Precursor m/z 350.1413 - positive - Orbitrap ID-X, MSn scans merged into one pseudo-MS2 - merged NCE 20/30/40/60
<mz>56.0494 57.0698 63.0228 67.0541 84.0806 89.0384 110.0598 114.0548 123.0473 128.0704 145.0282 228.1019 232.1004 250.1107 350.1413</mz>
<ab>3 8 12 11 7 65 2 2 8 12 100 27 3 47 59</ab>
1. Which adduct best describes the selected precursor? [M+H]+
2. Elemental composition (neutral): C18H23NO4S
3. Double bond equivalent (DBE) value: 8
4. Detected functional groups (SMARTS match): amide, sulfone, benzene ring, piperidine, furan
5. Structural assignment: CC(C)CS(=O)(=O)C1CCCN(C(=O)c2cc3ccccc3o2)C1
